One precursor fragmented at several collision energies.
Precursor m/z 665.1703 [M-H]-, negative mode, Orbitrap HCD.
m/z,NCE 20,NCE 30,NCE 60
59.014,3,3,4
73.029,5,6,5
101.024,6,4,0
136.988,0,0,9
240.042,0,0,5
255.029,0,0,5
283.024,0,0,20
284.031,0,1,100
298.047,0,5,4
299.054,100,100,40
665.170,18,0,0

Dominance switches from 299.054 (C16H11O6-) to 284.031 (C15H8O6-) across the collision energy range.
What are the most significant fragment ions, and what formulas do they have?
299.054 C16H11O6-, 284.031 C15H8O6-, 283.024 C15H7O6-
Q: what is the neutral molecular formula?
C30H34O17
Predicted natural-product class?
Shikimates and Phenylpropanoids; Flavonoids; Flavones
Identify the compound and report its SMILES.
COc1ccc(-c2cc(=O)c3c(O)cc(OC4OC(CO)C(O)C(O)C4OC4OC(COC(C)=O)C(O)C(O)C4O)c(O)c3o2)cc1
Q: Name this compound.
7-[2-O-(6-O-Acetyl-beta-D-allopyranosyl)-beta-D-glucopyranosyloxy]-5,8-dihydroxy-4'-methoxyflavone
Genus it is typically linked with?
Sideritis
